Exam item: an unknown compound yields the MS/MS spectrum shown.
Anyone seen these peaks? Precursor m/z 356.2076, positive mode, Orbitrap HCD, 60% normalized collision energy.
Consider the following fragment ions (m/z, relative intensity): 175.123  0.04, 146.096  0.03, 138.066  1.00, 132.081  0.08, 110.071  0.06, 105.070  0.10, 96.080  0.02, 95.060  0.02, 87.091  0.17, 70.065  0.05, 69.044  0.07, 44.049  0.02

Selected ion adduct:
[M+H]+
Neutral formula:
C19H25N5O2
Report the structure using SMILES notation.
Cc1ccc(CC(=O)N2CCN(C(=O)Nc3cc(C)nn3C)CC2)cc1
